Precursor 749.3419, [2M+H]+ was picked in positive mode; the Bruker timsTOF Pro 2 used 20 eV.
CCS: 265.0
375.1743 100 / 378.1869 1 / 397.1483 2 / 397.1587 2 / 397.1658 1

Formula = C20H26N2O3S
